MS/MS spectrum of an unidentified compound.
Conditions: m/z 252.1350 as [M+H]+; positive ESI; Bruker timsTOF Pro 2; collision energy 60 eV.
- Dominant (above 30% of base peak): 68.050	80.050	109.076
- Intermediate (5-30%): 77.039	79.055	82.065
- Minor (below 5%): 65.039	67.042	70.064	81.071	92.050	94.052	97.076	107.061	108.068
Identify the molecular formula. C12H17N3O3
SMILES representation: Cc1cc(C)n(CC(=O)N(CC(=O)O)C2CC2)n1
